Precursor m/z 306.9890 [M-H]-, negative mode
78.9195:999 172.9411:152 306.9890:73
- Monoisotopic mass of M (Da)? 307.9961
- Which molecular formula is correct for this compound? C13H10BrFN2O
- What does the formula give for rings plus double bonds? 9
- What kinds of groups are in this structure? amide, benzene ring, pyridine, aryl fluoride, aryl bromide
- Which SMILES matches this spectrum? Cc1cc(NC(=O)c2c(F)cccc2Br)ccn1
- Which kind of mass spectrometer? Bruker timsTOF Pro 2
- Which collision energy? 20/40/60 eV combined
- Collision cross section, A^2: 160.4
